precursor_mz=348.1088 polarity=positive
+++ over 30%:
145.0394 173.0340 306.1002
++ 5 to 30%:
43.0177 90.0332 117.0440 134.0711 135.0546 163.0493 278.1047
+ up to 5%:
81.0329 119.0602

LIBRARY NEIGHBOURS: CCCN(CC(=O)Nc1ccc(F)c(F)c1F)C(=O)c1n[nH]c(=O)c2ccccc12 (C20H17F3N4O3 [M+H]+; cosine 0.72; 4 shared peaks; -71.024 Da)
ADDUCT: [M+H]+
FORMULA: C18H13N5O3
GROUPS: amide; benzene ring
SMILES: Cc1nc(-c2cccc(NC(=O)c3ccc(-c4ncon4)cc3)c2)no1
INSTRUMENT: Orbitrap ID-X
COLLISION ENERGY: NCE 20/30/60 merged
